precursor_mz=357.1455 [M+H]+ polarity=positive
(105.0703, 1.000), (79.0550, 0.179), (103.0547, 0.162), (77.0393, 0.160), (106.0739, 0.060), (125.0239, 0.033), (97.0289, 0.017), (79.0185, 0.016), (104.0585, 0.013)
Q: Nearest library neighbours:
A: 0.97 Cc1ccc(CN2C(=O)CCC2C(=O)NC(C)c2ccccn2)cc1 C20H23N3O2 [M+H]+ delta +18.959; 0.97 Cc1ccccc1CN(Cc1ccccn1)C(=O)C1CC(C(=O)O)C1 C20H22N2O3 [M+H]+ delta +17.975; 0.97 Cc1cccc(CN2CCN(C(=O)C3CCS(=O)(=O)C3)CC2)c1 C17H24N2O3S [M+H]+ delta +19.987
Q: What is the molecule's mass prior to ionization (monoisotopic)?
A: 356.1372
Q: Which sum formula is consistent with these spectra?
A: C19H20N2O5
Q: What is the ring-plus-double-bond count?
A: 11
Q: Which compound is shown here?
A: 5-[({1-[(4-methylphenyl)methyl]-5-oxopyrrolidin-3-yl}formamido)methyl]furan-2-carboxylic acid
Q: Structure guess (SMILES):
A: Cc1ccc(CN2CC(C(=O)NCc3ccc(C(=O)O)o3)CC2=O)cc1
Q: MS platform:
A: Bruker timsTOF Pro 2
Q: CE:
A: 60 eV
Q: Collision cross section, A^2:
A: 179.4
